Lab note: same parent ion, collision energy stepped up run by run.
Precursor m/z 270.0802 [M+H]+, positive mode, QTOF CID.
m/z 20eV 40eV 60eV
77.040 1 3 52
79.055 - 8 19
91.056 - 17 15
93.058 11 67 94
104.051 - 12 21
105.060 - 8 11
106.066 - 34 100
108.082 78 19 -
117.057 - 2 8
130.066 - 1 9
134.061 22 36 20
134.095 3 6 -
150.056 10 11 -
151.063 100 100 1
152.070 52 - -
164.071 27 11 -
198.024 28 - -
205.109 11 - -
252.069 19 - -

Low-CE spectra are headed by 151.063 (C8H9NO2+); high-CE spectra are headed by 106.066 (C7H8N+).
Fragments	252.069 C12H14NO3S+; 198.024 C8H8NO3S+; 152.070 C8H10NO2+; 151.063 C8H9NO2+; 150.056 C8H8NO2+; 134.061 C8H8NO+; 108.082 C7H10N+; 106.066 C7H8N+
Formula	C12H15NO4S
Smiles	C=CCCS(=O)(=O)Nc1cc(C)cc(C(=O)O)c1
Name	3-(but-3-ene-1-sulfonamido)-5-methylbenzoic acid
